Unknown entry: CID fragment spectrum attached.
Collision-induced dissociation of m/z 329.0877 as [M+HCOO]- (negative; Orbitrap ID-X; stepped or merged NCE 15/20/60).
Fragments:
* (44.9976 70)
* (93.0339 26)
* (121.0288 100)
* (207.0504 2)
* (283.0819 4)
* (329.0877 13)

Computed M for [M+HCOO]-: 329.0877 - 44.9982 = 284.0895
Against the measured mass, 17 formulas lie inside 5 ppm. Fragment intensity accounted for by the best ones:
C13H16O7 -0.4 ppm, 100%
C9H12F4N4O2 -0.5 ppm, 100%
C14H15ClF2N2 +1.1 ppm, 100%
C10H8N10O +4.4 ppm, 100%
Candidate C13H16O7 preferred (-0.4 ppm, RDBE 6); candidates such as C10H8N10O achieve the same coverage only with more heteroatom kinds.
Assign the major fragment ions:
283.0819 C13H15O7-, loss of formic acid from the adduct (CH2O2)
121.0288 C7H5O2-, loss of C7H12O7
93.0339 C6H5O-, loss of C8H12O8
44.9976 CHO2-, loss of C13H16O7
Substructures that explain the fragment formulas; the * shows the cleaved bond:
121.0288 *Oc1ccccc1C=O
93.0339 *Oc1ccccc1*
The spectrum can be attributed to Helicin, C13H16O7, O=Cc1ccccc1OC1OC(CO)C(O)C(O)C1O.
Note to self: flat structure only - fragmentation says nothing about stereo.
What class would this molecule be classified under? Organooxygen compounds
Name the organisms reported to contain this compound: Crepis foetida
